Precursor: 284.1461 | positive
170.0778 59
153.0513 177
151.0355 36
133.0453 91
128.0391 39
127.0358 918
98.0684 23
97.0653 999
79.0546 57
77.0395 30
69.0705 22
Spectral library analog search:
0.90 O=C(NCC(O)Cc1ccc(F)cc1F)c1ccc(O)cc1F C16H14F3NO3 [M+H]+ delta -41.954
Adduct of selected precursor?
[M+H]+
So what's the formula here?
C15H19F2NO2
Precursor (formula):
C15H20F2NO2+
Q: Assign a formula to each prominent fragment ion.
153.0513 C9H7F2+; 127.0358 C7H5F2+; 97.0653 C6H9O+
2D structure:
CC1(C)CC1C(=O)NCC(O)Cc1ccc(F)cc1F
Instrument:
Bruker timsTOF Pro 2
Energy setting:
40 eV
CCS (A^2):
163.3
